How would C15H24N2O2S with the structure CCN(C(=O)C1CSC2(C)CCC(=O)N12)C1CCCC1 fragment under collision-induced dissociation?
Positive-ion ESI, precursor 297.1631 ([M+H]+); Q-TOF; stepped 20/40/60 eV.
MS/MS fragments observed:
Peak & M/Z & I % & ion \\
1 & 94.0660 & 35 & C6H8N+ \\
2 & 98.0608 & 9 & C5H8NO+ \\
3 & 122.0607 & 9 & C7H8NO+ \\
4 & 128.0536 & 18 & C6H10NS+ \\
5 & 156.0482 & 100 & C7H10NOS+ \\
6 & 184.0432 & 36 & C8H10NO2S+ \\
7 & 229.1012 & 14 & C10H17N2O2S+ \\
8 & 297.1640 & 17 & C15H25N2O2S+ \\
